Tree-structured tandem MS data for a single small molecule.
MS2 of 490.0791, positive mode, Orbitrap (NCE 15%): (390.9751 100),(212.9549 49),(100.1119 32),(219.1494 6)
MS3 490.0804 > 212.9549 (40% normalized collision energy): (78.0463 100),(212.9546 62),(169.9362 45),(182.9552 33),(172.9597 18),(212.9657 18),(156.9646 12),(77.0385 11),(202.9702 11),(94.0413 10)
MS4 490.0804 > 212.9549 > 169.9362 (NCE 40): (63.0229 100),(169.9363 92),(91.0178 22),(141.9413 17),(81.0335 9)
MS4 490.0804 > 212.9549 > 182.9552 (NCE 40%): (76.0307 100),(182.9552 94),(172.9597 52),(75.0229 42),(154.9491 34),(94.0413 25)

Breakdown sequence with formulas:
C22H25BrN3O3S+ -(C14H19N3OS)-> C8H6BrO2+ -(C2H3O)-> C6H3BrO+
1. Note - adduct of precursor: [M+H]+
2. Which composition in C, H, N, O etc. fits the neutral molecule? C22H24BrN3O3S
3. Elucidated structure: c1cc(OC)c(Br)cc1C(=O)NC(=S)Nc1ccccc1C(=O)NC1CCCCC1
